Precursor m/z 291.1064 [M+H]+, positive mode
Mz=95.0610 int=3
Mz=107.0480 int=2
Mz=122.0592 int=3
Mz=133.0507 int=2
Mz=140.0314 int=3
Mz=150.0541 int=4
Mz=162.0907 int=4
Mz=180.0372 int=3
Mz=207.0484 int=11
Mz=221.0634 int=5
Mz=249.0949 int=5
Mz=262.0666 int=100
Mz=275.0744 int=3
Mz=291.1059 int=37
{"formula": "C14H12F2N4O", "precursor_ion": "C14H13F2N4O+", "fragments": "262.0666 C12H8F2N4O+, 249.0949 C12H11F2N4+, 221.0634 C10H7F2N4+, 150.0541 C6H6N4O+", "groups": "benzene ring, pyrimidine, aryl fluoride", "smiles": "CCCc1cc(Oc2cc(F)ccc2F)n2ncnc2n1", "instrument": "Bruker timsTOF Pro 2", "collision_energy": "40 eV"}
